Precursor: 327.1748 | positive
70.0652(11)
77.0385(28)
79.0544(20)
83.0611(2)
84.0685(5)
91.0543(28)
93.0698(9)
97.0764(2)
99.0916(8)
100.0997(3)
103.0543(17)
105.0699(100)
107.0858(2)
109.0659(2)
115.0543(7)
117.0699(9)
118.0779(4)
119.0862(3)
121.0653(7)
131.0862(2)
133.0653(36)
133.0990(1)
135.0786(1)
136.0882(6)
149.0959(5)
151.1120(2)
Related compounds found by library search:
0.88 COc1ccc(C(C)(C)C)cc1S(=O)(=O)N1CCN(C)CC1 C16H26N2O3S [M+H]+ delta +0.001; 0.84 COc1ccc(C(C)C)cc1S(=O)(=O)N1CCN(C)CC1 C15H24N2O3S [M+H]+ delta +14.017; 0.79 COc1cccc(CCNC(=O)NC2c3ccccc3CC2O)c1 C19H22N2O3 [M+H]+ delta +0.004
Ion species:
[M+H]+
Formulas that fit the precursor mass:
C16H23F5O (+1.9 ppm), C13H25ClF2N4O (-3.0 ppm), C16H26N2O3S (+3.4 ppm), C19H22F4 (+5.4 ppm), C9H23FN8O2S (+8.1 ppm); 37 CHNOPSFCl formulas within 10 ppm
Chemical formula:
C16H26N2O3S
Diagnostic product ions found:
91.0543 = benzyl/tropylium; 77.0385 = phenyl
Which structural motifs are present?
methoxy; tertiary amine; sulfonamide; benzene ring; piperazine
Top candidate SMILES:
COc1cc(C)c(C(C)C)cc1S(=O)(=O)N1CCN(C)CC1
Instrument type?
Bruker timsTOF Pro 2
Energy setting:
60 eV
CCS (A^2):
180.0
